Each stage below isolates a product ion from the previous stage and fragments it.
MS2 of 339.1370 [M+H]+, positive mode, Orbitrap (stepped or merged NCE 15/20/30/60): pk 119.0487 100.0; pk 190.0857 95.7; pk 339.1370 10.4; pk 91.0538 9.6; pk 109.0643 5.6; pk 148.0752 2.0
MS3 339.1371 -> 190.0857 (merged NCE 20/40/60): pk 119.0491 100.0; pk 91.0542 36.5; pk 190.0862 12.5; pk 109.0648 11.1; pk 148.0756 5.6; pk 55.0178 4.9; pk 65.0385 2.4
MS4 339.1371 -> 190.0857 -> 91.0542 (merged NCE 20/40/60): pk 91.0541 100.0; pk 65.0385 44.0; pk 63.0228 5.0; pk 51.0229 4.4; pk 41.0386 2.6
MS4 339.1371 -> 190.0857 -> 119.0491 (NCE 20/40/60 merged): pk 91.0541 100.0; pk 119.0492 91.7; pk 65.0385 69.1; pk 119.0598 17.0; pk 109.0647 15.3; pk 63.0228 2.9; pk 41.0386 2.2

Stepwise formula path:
C16H23N2O4S+ -(C5H11NO2S)-> C11H12NO2+ -(C4H5NO2)-> C7H7+
C16H23N2O4S+ -(C5H11NO2S)-> C11H12NO2+ -(C3H5NO)-> C8H7O+
formula	C16H22N2O4S
smiles	c1cc(C)ccc1C(=O)NCCC(=O)NC(CCSC)C(=O)O
